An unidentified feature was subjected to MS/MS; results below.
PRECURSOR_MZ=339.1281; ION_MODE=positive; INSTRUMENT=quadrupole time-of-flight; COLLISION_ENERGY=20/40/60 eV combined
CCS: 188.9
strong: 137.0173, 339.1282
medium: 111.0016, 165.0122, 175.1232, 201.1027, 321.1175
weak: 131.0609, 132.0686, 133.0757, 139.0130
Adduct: [M+H]+
Neutral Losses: H2O (water) to 321.1175
Formula: C18H18N4OS
Smiles: CCCn1ccc2cc(NC(=O)Cc3cn4ccsc4n3)ccc21
